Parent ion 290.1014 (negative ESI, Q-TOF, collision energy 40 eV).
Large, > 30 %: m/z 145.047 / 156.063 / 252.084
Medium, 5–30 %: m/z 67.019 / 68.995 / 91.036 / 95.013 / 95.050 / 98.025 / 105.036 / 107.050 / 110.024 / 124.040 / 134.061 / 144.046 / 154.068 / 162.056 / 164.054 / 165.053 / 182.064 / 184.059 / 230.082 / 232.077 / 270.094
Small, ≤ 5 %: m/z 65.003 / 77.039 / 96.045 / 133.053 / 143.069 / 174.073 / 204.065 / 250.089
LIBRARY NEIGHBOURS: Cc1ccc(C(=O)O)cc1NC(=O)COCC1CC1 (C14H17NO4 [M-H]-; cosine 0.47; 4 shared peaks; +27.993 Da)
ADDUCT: [M-H]-
FORMULA: C13H16F3NO3
NAME: N-{[1-hydroxy-3-(trifluoromethyl)cyclohexyl]methyl}furan-2-carboxamide
SMILES: O=C(NCC1(O)CCCC(C(F)(F)F)C1)c1ccco1
